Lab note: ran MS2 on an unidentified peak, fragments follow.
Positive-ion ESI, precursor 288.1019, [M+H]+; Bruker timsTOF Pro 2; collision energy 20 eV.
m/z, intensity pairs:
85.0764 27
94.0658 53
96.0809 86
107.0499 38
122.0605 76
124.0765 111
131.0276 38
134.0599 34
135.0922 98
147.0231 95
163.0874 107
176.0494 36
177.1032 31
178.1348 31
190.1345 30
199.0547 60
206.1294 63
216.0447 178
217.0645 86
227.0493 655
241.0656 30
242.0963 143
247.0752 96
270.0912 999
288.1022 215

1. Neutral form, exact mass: 287.0940
2. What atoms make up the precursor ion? C11H18N3O4S+
3. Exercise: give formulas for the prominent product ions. 270.0912 C11H16N3O3S+; 242.0963 C10H16N3O2S+; 227.0493 C9H11N2O3S+; 216.0447 C7H10N3O3S+; 124.0765 C7H10NO+
4. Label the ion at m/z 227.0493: C9H11N2O3S+
5. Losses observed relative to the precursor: H2O (water) to 270.0912, CH2O2 (formic acid (or H2O + CO)) to 242.0963
6. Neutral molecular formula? C11H17N3O4S
7. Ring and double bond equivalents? 5
8. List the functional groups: carboxylic acid; nitrile; sulfonamide; pyrrolidine
9. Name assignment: rac-(1R,4S,5S)-2-[(2-cyanoethyl)(methyl)sulfamoyl]-5-methyl-2-azabicyclo[2.1.1]hexane-1-carboxylic acid
10. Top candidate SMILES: CC1C2CN(S(=O)(=O)N(C)CCC#N)C1(C(=O)O)C2
